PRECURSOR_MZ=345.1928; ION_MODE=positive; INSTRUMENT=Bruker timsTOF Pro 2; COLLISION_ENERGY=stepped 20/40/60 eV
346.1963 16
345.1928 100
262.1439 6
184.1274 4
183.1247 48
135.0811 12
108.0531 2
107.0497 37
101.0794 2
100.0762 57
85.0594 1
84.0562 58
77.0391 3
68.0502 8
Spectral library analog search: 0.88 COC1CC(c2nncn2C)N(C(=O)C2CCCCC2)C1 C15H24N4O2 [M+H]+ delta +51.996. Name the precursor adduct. [M+H]+. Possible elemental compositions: C18H24N4O3 (+2.0 ppm), C15H28ClF3N2O (+3.8 ppm), C10H29ClN8OS (-5.3 ppm), C11H21FN10O2 (+6.5 ppm); 43 CHNOPSFCl formulas within 10 ppm. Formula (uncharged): C18H24N4O3. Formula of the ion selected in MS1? C18H25N4O3+. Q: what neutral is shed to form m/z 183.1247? C10H10O2. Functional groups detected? amide, methoxy, benzene ring, pyrrolidine. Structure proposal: CCOc1ccc(CC(=O)N2CC(OC)CC2c2nncn2C)cc1.
